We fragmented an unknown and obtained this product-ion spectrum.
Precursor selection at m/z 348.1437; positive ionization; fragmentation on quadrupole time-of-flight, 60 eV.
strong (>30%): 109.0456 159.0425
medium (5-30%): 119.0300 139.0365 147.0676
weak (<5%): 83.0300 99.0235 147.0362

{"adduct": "[M+H]+", "formula": "C17H16F3N5", "smiles": "N#Cc1nccnc1N1CCN(Cc2ccc(C(F)(F)F)cc2)CC1", "name": "3-(4-{[4-(trifluoromethyl)phenyl]methyl}piperazin-1-yl)pyrazine-2-carbonitrile"}
